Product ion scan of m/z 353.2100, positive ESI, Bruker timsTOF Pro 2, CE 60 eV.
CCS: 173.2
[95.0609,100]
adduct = [M+H]+
neutral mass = 352.2023
candidate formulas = C16H25FN6O2 (+1.2 ppm), C17H33ClO5 (+3.0 ppm), C16H33O6P (+3.5 ppm), C11H23F3N10 (-9.1 ppm), C14H33N4O2PS (-9.8 ppm); 37 CHNOPSFCl formulas within 10 ppm
formula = C16H25FN6O2
precursor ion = C16H26FN6O2+
smiles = COCc1nc(CN(C)CC2CC(F)CN2Cc2ccnn2C)no1
